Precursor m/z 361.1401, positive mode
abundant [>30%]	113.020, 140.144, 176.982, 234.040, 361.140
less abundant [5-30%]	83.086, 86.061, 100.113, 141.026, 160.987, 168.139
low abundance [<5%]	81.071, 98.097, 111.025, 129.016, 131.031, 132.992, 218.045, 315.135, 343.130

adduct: [M+H]+
neutral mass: 360.1319
formula: C16H22F2N2O3S
rdbe: 6
smiles: CC(C)(NS(=O)(=O)c1ccc(F)c(F)c1)C(=O)NCC1CCCC1
instrument: Bruker timsTOF Pro 2
collision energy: stepped 20/40/60 eV
ccs: 185.2
